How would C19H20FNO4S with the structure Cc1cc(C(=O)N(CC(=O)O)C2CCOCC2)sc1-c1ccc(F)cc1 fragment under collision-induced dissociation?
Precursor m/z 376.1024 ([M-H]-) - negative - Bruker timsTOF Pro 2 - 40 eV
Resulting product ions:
    190.026|39 <C11H7FS->
    191.034|100 <C11H8FS->
    203.033|7 <C12H8FS->
    204.041|4
    205.050|30
    231.028|12 <C13H8FOS->
    275.091|2
